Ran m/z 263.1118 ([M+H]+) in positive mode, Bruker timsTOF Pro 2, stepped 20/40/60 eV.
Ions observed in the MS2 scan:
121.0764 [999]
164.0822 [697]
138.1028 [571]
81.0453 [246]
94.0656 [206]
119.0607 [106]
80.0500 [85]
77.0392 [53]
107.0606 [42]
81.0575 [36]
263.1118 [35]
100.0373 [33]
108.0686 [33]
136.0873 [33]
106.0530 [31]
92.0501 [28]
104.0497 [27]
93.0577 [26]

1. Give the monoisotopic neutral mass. 262.1041
2. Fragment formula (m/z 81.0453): C4H5N2+
3. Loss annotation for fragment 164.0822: C2H4F3N
4. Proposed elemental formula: C10H13F3N4O
5. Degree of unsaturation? 5
6. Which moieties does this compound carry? urea; pyrrolidine; pyrazole; trifluoromethyl
7. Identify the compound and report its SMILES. C(F)(F)(F)CNC(=O)N1CCCC1c1ccn[nH]1
